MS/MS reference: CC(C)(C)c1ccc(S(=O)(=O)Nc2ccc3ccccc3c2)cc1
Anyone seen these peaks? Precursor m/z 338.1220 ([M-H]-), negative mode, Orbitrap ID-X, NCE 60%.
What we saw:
| m/z | abundance | Annotation |
| :--- | :--- | :--- |
| 63.9618 | 0.09 | O2S- |
| 141.0576 | 0.34 | C10H7N- |
| 142.0653 | 0.39 | C10H8N- |
| 149.0962 | 0.03 |  |
| 197.0631 | 0.05 | C10H13O2S- |
| 258.1275 | 0.10 |  |
| 259.1352 | 0.03 |  |
| 272.1428 | 0.02 |  |
| 274.1591 | 0.19 |  |
| 308.0745 | 0.03 | C18H14NO2S- |
| 322.0895 | 1.00 | C19H16NO2S- |
| 323.0973 | 0.06 | C19H17NO2S- |
| 338.1208 | 0.32 | C20H20NO2S- |
